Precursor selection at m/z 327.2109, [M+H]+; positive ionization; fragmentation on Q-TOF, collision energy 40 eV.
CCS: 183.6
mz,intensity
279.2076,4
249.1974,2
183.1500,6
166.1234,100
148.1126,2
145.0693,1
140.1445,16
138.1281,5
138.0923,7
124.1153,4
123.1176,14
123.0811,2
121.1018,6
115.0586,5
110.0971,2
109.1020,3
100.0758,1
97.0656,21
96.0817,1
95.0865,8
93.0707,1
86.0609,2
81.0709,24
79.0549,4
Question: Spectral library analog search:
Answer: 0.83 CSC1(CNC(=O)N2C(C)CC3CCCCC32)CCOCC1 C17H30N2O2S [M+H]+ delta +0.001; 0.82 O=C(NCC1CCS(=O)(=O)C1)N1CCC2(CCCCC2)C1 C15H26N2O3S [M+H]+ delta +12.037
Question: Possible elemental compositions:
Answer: C12H25F3N6O (-1.7 ppm), C17H30N2O2S (+2.5 ppm), C22H27FO (-3.0 ppm), C14H28F2N2O4 (+5.9 ppm), C17H27FN2O3 (+9.4 ppm); 25 CHNOPSFCl formulas within 10 ppm
Question: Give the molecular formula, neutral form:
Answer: C17H30N2O2S
Question: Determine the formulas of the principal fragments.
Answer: 166.1234 C10H16NO+; 97.0656 C6H9O+; 81.0709 C6H9+
Question: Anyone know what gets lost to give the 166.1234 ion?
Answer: C7H15NOS
Question: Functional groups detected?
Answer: urea, thioether, piperidine
Question: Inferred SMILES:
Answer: CSC1(CNC(=O)N2CCC3(CCCC3)CC2)CCOCC1
